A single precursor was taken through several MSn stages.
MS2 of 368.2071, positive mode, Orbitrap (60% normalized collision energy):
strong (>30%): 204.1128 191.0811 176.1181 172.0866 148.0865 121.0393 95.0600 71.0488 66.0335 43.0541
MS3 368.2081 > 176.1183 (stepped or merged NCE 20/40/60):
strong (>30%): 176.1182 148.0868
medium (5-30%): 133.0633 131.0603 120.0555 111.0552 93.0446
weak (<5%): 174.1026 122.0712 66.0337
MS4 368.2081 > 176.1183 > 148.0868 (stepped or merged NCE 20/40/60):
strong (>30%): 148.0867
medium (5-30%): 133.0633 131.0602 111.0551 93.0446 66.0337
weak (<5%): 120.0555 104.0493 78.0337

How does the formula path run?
C20H26N5O2+ -(C10H12N2O2)-> C10H14N3+ -(C2H4)-> C8H10N3+
Give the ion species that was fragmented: [M+H]+. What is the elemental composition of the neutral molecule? C20H25N5O2. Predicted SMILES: CC(C)C(=O)Nc1cc(C(=O)Nc2cccnc2N2CCCCC2)ccn1.
